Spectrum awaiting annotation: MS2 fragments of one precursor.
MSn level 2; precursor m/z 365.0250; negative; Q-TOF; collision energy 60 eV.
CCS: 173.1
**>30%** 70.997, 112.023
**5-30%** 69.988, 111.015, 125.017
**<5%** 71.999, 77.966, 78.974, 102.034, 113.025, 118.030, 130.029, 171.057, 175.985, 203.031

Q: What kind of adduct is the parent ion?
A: [M-H]-
Q: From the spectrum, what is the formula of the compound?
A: C13H13F3N2O3S2
Q: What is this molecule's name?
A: 2,4-dimethyl-N-[2-(2,2,2-trifluoroethoxy)phenyl]-1,3-thiazole-5-sulfonamide
Q: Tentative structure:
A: Cc1nc(C)c(S(=O)(=O)Nc2ccccc2OCC(F)(F)F)s1
